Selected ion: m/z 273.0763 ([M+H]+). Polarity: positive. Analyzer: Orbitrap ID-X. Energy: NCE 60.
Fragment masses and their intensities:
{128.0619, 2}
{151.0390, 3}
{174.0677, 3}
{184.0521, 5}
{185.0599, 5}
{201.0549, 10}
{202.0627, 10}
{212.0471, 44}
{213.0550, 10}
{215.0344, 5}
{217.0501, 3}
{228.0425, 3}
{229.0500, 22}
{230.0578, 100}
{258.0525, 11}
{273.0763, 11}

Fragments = 230.0578 C13H10O4+, 229.0500 C13H9O4+, 212.0471 C13H8O3+
Formula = C15H12O5
Np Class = Polyketides / Xanthones / Methyl xanthones
Smiles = COc1cc(O)c2c(=O)c3c(C)cc(O)cc3oc2c1
Name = Griseoxanthone C
Main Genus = Penicillium
